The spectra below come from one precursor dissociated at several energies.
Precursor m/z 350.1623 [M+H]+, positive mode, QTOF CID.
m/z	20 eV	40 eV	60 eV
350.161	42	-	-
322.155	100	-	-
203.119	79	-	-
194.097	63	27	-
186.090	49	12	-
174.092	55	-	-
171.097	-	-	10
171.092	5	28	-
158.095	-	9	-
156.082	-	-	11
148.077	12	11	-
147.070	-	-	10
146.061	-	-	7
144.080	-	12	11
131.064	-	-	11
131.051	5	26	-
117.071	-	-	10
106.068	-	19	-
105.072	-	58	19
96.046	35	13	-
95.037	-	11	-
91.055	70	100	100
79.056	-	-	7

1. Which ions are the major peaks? 203.119 C12H15N2O+, 186.090 C12H12NO+, 174.092 C11H12NO+, 171.092 C11H11N2+, 156.082 C11H10N+, 148.077 C9H10NO+, 144.080 C10H10N+, 131.051 C9H7O+
2. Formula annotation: C19H19N5O2
3. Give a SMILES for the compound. O=C(Cn1nnc2ccccc21)NC1CC(=O)N(Cc2ccccc2)C1
